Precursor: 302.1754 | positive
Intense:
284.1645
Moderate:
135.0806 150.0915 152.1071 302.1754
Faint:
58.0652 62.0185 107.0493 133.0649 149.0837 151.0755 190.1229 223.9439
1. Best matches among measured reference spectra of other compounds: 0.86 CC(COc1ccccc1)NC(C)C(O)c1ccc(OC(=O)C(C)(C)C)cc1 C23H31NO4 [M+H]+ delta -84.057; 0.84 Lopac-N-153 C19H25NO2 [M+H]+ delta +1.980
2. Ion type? [M+H]+
3. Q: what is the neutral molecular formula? C18H23NO3
4. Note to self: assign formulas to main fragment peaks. 284.1645 C18H22NO2+, 150.0915 C9H12NO+, 135.0806 C9H11O+
5. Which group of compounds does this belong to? Benzenoids > Benzene and substituted derivatives > Phenylpropanes
6. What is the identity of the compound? isoxsuprine
7. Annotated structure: N(C(C)COc1ccccc1)C(C)C(O)c1ccc(O)cc1
8. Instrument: Orbitrap ID-X
9. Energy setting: 20% (normalized)
